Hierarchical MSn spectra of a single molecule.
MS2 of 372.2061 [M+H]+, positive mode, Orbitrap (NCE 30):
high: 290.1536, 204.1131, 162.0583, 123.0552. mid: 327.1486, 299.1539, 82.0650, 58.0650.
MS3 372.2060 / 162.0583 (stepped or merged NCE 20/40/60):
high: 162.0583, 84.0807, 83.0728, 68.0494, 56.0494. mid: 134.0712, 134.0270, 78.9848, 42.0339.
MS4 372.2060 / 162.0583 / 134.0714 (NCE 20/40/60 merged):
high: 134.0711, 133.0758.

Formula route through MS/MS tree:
C16H30N5O3S+, minus C10H18N4O gives C6H12NO2S+
formula	C16H29N5O3S
smiles	CCN(C1CCN(C(=O)C(c2cncn2C)N(C)C)CC1)S(C)(=O)=O
